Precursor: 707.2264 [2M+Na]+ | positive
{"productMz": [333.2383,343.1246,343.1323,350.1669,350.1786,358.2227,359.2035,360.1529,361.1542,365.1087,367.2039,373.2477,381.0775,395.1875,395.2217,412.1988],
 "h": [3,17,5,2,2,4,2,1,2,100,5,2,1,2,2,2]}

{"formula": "C16H17F3N2O3", "rdbe": "8", "instrument": "Bruker timsTOF Pro 2", "collision_energy": "20 eV", "ccs": "253.0"}
